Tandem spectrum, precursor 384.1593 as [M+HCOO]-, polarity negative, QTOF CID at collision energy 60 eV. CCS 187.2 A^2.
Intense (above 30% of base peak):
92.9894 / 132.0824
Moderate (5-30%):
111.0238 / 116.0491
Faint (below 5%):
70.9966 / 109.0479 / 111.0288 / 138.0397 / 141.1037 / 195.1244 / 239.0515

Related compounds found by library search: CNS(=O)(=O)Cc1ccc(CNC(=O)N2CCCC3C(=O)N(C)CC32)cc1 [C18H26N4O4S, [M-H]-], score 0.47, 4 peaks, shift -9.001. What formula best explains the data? C16H25N3O3S. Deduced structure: CNS(=O)(=O)Cc1ccc(CNC(=O)N2CCCCCC2)cc1. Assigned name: N-({4-[(methylsulfamoyl)methyl]phenyl}methyl)azepane-1-carboxamide.
